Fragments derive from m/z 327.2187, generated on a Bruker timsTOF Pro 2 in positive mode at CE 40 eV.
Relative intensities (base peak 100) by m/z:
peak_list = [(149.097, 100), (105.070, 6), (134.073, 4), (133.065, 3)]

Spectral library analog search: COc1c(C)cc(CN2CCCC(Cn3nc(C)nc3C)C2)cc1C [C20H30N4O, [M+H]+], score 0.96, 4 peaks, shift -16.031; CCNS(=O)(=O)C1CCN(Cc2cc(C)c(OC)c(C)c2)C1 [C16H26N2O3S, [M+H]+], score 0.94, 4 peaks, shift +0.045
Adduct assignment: [M+H]+
Formula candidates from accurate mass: C19H26N4O (+2.3 ppm), C15H31FO6 (+2.9 ppm), C13H28F2N4O3 (-4.7 ppm), C12H23FN10 (+7.1 ppm); 20 CHNOPSFCl formulas within 10 ppm
Suggest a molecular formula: C19H26N4O
Annotated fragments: 149.097 C10H13O+; 134.073 C7H8N3+; 105.070 C8H9+
Detected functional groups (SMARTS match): methoxy, secondary amine, benzene ring, piperidine
What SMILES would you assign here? COc1c(C)cc(CNC2CCCN(c3cccnn3)C2)cc1C
